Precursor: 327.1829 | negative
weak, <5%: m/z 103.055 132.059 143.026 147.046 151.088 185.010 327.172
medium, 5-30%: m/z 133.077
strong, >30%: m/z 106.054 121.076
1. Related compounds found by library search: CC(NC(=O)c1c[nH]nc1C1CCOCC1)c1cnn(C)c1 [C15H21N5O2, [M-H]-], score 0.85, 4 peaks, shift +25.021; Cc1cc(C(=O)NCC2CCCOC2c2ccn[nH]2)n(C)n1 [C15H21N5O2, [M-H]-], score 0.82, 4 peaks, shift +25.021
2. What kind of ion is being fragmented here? [M-H]-
3. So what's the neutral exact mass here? 328.1899
4. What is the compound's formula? C18H24N4O2
5. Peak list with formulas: 133.077 C8H9N2-; 121.076 C7H9N2-; 106.054 C6H6N2-
6. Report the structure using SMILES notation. n1[nH]cc(C(=O)NC(C)c2ccncc2CC)c1C1CCOCC1
7. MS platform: Bruker timsTOF Pro 2
8. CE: 60 eV
9. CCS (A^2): 198.4
